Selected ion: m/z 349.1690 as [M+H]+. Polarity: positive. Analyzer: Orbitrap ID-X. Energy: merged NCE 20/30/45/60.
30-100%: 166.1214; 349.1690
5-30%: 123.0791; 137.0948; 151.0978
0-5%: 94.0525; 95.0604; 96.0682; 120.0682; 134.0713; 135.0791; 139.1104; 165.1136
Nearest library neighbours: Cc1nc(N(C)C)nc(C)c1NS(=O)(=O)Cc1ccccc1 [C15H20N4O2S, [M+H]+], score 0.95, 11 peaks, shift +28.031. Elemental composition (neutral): C17H24N4O2S. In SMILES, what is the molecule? Cc1cc(C)c(S(=O)(=O)Nc2c(C)nc(N(C)C)nc2C)cc1C.
